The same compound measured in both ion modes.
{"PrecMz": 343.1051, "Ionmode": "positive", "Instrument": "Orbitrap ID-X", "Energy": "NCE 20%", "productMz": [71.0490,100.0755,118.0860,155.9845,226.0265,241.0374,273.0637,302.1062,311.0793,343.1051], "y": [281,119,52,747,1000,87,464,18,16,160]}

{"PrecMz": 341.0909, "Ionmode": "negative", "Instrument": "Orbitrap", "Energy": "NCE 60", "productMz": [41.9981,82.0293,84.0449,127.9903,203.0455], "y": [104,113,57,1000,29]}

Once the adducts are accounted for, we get 342.0978 from 343.1051 as [M+H]+; 342.0982 from 341.0909 as [M-H]-.
FORMULA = C15H19ClN2O5
FRAGMENTS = from the [M-H]- precursor, 127.9903 C5H3ClNO-; 84.0449 C4H6NO-; 82.0293 C4H4NO-; 41.9981 CNO-
SMILES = COC(=O)CCCNC(=O)c1cnc(OC2CCOC2)c(Cl)c1
